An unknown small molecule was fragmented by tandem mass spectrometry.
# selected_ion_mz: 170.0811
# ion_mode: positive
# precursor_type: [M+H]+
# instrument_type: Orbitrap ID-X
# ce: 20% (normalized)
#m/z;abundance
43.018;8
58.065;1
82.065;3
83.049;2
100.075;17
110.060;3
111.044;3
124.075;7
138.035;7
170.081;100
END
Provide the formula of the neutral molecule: C8H11NO3
What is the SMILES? Cc1noc(C)c1C(C)C(=O)O
